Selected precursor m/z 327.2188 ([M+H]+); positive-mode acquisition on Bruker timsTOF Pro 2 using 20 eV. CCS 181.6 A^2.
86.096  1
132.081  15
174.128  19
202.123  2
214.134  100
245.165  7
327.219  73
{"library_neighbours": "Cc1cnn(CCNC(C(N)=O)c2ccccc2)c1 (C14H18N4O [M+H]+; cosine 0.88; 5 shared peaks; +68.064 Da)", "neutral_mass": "326.2107", "formula": "C19H26N4O", "precursor_ion": "C19H27N4O+", "fragments": "245.165 C15H21N2O+; 214.134 C13H16N3+; 174.128 C12H16N+; 132.081 C9H10N+", "smiles": "Cc1cnn(CCNC(C(=O)N2CCCCC2)c2ccccc2)c1", "name": "2-{[2-(4-methyl-1H-pyrazol-1-yl)ethyl]amino}-2-phenyl-1-(piperidin-1-yl)ethan-1-one"}
